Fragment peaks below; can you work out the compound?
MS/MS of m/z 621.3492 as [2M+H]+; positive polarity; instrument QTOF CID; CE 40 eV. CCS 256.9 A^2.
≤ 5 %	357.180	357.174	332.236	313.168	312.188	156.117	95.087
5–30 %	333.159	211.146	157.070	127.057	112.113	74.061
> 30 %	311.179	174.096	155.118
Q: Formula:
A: C16H26N2O2S
Q: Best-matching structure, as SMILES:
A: O=C(NCC1CC=CCC1)NC1CCOC2(CCSC2)C1
Q: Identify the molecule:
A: 1-[(cyclohex-3-en-1-yl)methyl]-3-{6-oxa-2-thiaspiro[4.5]decan-9-yl}urea
